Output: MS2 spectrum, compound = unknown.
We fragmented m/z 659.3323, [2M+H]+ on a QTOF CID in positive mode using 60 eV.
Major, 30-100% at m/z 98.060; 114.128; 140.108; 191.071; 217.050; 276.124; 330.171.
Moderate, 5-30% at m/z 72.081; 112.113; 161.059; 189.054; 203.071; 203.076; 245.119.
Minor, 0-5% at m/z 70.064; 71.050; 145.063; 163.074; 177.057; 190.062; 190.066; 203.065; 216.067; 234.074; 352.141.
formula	C19H23NO4
smiles	CCCN(CC1CC1)C(=O)Cc1cc(=O)oc2cc(OC)ccc12
name	N-(cyclopropylmethyl)-2-(7-methoxy-2-oxo-2H-chromen-4-yl)-N-propylacetamide
